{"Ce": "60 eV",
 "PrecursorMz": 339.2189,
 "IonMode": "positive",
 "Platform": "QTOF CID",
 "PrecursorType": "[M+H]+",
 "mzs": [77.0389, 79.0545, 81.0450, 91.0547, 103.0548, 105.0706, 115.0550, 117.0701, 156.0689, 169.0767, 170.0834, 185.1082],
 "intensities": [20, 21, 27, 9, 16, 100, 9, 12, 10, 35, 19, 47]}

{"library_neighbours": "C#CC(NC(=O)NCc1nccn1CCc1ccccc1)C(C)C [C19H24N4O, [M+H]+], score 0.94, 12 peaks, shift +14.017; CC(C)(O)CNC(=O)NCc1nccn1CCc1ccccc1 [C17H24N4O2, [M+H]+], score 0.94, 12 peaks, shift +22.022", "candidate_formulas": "C20H26N4O (+2.8 ppm), C10H24F2N10O (+4.0 ppm), C20H34S2 (+4.2 ppm), C17H32F2O2S (+7.4 ppm); 24 CHNOPSFCl formulas within 10 ppm", "formula": "C20H26N4O", "smiles": "O=C(NCc1nccn1CCc1ccccc1)NC(C1CC1)C1CC1", "name": "3-(dicyclopropylmethyl)-1-{[1-(2-phenylethyl)-1H-imidazol-2-yl]methyl}urea"}
